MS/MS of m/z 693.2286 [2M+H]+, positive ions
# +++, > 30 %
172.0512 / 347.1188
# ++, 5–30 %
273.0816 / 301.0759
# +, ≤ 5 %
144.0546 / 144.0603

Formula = C16H18N4O3S
Fragments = 172.0512 C9H6N3O+
Smiles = CCOC(=O)C1CSCCN1C(=O)c1cccc(-c2ncn[nH]2)c1
Instrument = Bruker timsTOF Pro 2
Collision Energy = stepped 20/40/60 eV
Ccs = 259.8
